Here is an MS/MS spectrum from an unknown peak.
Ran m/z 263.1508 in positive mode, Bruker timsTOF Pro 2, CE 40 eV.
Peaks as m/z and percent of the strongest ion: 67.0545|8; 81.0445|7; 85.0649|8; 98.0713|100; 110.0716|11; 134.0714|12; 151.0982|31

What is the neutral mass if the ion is [M+H]+? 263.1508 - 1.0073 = 262.1435 Da.
Mass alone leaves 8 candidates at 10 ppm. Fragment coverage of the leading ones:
C13H18N4O2 +2.1 ppm, 100%
C11H23N2O3P -4.2 ppm, 100%
C12H23ClN2O2 -4.9 ppm, 96%
C12H22O6 +7.2 ppm, 90%
Equal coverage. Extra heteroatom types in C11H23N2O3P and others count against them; C13H18N4O2 stands (+2.1 ppm, RDBE 7).
Main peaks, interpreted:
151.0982 C7H11N4+, loss of C6H8O2
134.0714 C7H8N3+, loss of C6H11NO2
110.0716 C5H8N3+, loss of C8H11NO2
98.0713 C4H8N3+, loss of C9H11NO2
85.0649 C5H9O+, loss of C8H10N4O
81.0445 C4H5N2+, loss of C9H14N2O2
67.0545 C5H7+, loss of C8H12N4O2
Everything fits N-[1-(2-cyanoethyl)-3-methyl-1H-pyrazol-5-yl]oxane-4-carboxamide, C13H18N4O2, SMILES Cc1cc(NC(=O)C2CCOCC2)n(CCC#N)n1.
